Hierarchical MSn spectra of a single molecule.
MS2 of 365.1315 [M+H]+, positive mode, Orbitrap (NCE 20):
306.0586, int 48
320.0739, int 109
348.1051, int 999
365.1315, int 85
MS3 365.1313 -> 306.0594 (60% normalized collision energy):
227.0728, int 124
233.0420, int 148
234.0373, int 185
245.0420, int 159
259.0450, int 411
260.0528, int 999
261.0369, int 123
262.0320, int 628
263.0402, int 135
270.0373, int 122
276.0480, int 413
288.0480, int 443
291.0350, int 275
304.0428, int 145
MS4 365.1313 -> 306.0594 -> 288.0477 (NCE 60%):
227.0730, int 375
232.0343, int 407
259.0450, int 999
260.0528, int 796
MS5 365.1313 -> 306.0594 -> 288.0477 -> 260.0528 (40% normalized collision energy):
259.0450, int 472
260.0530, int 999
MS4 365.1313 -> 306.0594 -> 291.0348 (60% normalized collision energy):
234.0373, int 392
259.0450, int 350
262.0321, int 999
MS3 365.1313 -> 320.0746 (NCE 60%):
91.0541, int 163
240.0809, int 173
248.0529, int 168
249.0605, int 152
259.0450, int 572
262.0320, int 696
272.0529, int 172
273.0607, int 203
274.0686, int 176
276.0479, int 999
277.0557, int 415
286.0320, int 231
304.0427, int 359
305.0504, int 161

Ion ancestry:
C21H21N2O2S+ -(C3H9N)-> C18H12NO2S+ -(H2O)-> C18H10NOS+ -(CO)-> C17H10NS+
C21H21N2O2S+ -(C3H9N)-> C18H12NO2S+ -(CH3)-> C17H9NO2S+
C21H21N2O2S+ -(C2H7N)-> C19H14NO2S+
Q: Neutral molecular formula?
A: C21H20N2O2S
Q: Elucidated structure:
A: Cc1cc(O)c(-c2ccc(C(C)CN)cc2)c2c1[nH]c(=O)c1sccc12
